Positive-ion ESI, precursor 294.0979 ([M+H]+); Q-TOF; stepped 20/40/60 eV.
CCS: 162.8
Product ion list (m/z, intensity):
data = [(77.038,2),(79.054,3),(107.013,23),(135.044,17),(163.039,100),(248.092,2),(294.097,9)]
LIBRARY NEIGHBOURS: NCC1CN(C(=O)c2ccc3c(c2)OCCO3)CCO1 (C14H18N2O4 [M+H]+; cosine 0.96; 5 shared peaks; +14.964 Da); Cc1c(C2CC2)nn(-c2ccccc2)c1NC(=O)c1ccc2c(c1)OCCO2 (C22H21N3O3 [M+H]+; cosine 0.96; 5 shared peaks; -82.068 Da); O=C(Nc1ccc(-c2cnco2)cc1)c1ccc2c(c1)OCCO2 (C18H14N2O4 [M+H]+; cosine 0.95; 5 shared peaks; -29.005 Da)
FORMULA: C14H15NO6
PRECURSOR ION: C14H16NO6+
FRAGMENTS: 163.039 C9H7O3+; 135.044 C8H7O2+; 107.013 C6H3O2+
DIAGNOSTIC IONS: 77.038 = phenyl
GROUPS: carboxylic acid; amide; benzene ring; morpholine
NAME: 4-(2,3-dihydro-1,4-benzodioxine-6-carbonyl)morpholine-2-carboxylic acid
SMILES: O=C(O)C1CN(C(=O)c2ccc3c(c2)OCCO3)CCO1
